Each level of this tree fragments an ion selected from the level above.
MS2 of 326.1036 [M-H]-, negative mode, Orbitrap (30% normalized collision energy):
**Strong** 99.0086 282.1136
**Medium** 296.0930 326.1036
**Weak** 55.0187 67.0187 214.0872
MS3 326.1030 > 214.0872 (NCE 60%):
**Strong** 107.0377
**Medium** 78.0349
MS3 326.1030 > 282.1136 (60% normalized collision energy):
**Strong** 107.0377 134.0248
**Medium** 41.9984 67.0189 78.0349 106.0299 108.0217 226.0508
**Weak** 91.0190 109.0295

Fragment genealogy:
C18H16NO5- -(C5H4O3)-> C13H12NO2-
C18H16NO5- -(CO2)-> C17H16NO3-
formula	C18H17NO5
class	Diphenylethers
smiles	C1(C(=O)O)CC(=O)N(c2ccc(Oc3ccccc3OC)cc2)C1
